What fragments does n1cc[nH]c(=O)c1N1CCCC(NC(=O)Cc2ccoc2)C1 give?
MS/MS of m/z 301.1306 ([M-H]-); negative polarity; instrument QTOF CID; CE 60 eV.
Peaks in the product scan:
ProductMz:
193.1086 109.0281 122.0368 110.0355 176.0819 81.0330 83.0247 148.0519 136.0524 149.0599 97.0288
I:
100 82 46 35 24 23 23 13 9 6 3
annotation:
[C9H13N4O-] [C6H5O2-] [C5H4N3O-] [C4H4N3O-] [C9H10N3O-] [C5H5O-] - [C7H6N3O-] [C6H6N3O-] [C9H9O2-] -
Collision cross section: 170.2
